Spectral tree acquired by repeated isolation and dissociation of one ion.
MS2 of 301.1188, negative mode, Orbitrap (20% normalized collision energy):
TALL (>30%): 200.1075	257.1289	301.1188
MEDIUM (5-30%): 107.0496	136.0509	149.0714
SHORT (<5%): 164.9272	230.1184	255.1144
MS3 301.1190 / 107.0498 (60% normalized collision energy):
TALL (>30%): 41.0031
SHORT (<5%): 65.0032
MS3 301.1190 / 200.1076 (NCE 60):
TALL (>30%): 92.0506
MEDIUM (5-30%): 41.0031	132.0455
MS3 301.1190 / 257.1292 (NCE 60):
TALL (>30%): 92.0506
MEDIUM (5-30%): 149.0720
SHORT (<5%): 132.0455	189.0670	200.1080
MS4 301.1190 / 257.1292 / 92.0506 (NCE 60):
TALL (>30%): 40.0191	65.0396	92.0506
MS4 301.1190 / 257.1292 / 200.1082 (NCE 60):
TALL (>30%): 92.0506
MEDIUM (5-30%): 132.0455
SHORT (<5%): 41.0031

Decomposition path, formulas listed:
C16H17N2O4-, minus C9H10N2O3 gives C7H7O-
C16H17N2O4-, minus C3H3NO3 gives C13H14NO-
C16H17N2O4-, minus CO2 gives C15H17N2O2-, minus C9H11NO2 gives C6H6N-
C16H17N2O4-, minus CO2 gives C15H17N2O2-, minus C2H3NO gives C13H14NO-
{"adduct": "[M-H]-", "formula": "C16H18N2O4", "smiles": "O=C(O)CNC(=O)c1ccc(NC(=O)CC2C=CCC2)cc1"}
